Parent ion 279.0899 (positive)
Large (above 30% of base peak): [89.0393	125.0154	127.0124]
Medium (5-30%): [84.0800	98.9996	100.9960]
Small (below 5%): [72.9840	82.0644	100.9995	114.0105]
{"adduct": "[M+H-NH3]+", "neutral_mass": "295.1088", "candidate_formulas": "C11H21NO6S (+0.7 ppm), C14H18ClN3O2 (+1.4 ppm), C9H18ClF4N3O (+5.8 ppm), C15H13N5O2 (+7.6 ppm); 31 CHNOPSFCl formulas within 10 ppm", "formula": "C14H18ClN3O2", "diagnostic_ions": "125.0154 = chlorobenzyl; 84.0800 = tetrahydropyridinium (piperidine type)", "rdbe": "7", "groups": "amide, urea, benzene ring, piperidine, aryl chloride", "smiles": "NC(=O)N1CCCC(C(=O)NCc2ccccc2Cl)C1", "instrument": "Bruker timsTOF Pro 2", "collision_energy": "60 eV", "ccs": "155.9"}
